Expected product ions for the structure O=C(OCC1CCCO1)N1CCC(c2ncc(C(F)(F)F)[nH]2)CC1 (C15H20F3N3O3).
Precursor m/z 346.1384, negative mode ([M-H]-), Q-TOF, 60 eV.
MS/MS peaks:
87.9986|25
149.0528|16
161.0332|100 C6H4F3N2-
174.0407|16
175.0484|19 C7H6F3N2-
178.0786|27 C9H9FN3-
216.0740|24 C9H9F3N3-
218.0902|63 C9H11F3N3-
Ion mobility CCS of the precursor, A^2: 191.8
